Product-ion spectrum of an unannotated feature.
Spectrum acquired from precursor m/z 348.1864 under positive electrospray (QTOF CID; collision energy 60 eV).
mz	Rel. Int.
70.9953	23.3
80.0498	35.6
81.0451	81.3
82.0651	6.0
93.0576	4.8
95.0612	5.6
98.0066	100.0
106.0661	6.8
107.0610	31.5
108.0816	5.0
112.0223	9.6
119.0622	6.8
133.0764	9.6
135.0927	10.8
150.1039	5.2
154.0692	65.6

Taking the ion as [M+H]+, the neutral mass is 348.1864 - 1.0073 = 347.1791 Da.
Considering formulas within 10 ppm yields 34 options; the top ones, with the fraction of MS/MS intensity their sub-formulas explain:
C14H26FN5O2S 0.0 ppm, 100%
C17H25N5OS +3.3 ppm, 100%
C14H23F2N5O3 +6.4 ppm, 100%
C16H24F3N3O2 -8.5 ppm, 100%
Fragment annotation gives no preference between C17H25N5OS and C14H23F2N5O3; C17H25N5OS is the formula (+3.3 ppm, RDBE 8).
Explaining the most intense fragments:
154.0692 C8H12NS+, loss of C9H14N4O
135.0927 C8H11N2+, loss of C9H15N3OS
133.0764 C8H9N2+, loss of C9H17N3OS
107.0610 C6H7N2+, loss of C11H19N3OS
98.0066 C4H4NS+, loss of C13H22N4O
81.0451 C4H5N2+, loss of C13H21N3OS
80.0498 C5H6N+, loss of C12H20N4OS
Interpreted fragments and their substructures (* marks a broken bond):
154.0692 *Cc1csc(C(C)(C)C)n1
135.0927 *CCCCC(*)c1cn[nH]c1
133.0764 *CCCCC(*)c1cn[nH]c1
107.0610 *CCC(*)c1cn[nH]c1
Structure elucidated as CC(C)(C)c1nc(CNC(=O)N2CCCCC2c2cn[nH]c2)cs1; its formula is C17H25N5OS.
